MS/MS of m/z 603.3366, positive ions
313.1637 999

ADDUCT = [2M+Na]+
NEUTRAL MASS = 290.1743
FORMULA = C15H22N4O2
INSTRUMENT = Bruker timsTOF Pro 2
COLLISION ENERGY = 40 eV
CCS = 248.5
